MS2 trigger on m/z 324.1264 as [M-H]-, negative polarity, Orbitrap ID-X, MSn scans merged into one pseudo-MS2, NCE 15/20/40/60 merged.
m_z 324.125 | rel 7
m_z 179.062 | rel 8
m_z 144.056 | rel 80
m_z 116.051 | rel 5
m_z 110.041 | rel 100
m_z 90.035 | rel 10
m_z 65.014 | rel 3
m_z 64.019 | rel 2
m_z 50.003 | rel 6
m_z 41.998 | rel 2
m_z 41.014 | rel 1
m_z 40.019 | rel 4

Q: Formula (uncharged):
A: C17H16FN5O
Q: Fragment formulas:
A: 144.056 C8H6N3-; 110.041 C6H5FN-; 90.035 C6H4N-
Q: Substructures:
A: urea, benzene ring, pyridine, pyrazole, aryl fluoride
Q: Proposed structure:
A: O=C(NCCn1ccc(-c2ccccn2)n1)Nc1ccc(F)cc1
